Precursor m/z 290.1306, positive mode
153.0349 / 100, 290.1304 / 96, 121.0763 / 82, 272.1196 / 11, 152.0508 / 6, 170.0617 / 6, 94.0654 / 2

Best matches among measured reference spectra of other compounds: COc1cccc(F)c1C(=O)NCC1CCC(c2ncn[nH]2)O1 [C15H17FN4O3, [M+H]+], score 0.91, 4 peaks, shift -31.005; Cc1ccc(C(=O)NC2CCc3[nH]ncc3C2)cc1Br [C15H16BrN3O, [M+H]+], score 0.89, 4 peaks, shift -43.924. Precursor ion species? [M+H]+. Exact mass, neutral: 289.1227. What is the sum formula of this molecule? C15H16FN3O2. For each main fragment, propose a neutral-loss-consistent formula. 272.1196 C15H15FN3O+, 153.0349 C8H6FO2+, 121.0763 C7H9N2+. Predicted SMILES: Fc1cc(C(=O)NC2CCc3[nH]ncc3C2)ccc1CO. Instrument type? Bruker timsTOF Pro 2. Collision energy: 20 eV. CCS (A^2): 176.2.
